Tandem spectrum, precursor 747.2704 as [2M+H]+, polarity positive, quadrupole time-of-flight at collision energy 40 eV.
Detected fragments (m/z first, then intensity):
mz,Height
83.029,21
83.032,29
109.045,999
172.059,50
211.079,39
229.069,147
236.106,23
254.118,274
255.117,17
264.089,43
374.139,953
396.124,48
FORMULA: C20H20FNO5
SMILES: O=C(O)CC1CN(C(=O)c2ccccc2OCc2ccc(F)cc2)CCO1
NAME: 2-(4-{2-[(4-fluorophenyl)methoxy]benzoyl}morpholin-2-yl)acetic acid
